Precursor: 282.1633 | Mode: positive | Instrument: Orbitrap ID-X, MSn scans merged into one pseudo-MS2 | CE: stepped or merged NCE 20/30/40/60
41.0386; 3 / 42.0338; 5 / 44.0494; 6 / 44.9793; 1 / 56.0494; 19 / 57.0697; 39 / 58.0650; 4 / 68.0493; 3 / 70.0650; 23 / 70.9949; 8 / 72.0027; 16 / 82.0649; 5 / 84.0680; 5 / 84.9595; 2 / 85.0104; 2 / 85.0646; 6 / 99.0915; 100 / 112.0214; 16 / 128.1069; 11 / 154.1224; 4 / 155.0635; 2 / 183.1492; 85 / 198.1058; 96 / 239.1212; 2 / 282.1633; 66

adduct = [M+H]+
formula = C14H23N3OS
diagnostic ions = 57.0697 = butyl cation
smiles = C1CN(C(=O)CCCC)CCN1Cc1nc(C)cs1
